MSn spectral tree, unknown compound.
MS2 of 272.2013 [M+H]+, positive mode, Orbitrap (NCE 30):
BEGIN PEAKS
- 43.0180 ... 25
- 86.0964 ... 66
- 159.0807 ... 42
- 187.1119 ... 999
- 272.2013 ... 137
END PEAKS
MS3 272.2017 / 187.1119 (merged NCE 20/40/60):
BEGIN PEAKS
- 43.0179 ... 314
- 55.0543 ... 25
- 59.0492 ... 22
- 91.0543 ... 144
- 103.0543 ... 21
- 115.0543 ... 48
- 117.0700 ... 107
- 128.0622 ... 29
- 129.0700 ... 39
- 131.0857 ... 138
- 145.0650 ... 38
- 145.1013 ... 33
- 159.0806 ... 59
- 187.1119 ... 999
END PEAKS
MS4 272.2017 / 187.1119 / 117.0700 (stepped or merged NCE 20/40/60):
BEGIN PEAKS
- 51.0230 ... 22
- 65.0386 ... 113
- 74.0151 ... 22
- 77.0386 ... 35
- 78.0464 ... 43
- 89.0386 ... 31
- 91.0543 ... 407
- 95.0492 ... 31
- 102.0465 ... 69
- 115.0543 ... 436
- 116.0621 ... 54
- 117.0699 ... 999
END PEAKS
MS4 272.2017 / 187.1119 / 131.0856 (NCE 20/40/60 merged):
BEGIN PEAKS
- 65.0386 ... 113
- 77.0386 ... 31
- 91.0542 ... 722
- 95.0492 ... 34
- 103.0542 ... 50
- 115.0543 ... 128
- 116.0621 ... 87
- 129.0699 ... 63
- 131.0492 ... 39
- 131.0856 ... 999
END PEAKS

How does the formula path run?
C18H26NO+, minus C5H11N gives C13H15O+, minus C4H6O gives C9H9+
C18H26NO+, minus C5H11N gives C13H15O+, minus C3H4O gives C10H11+
Neutral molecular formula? C18H25NO
Assign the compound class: Benzenoids / Tetralins
What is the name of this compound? Nepinalone
Give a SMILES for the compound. C1CCCN(CCC2(C)C(=O)CCc3ccccc32)C1
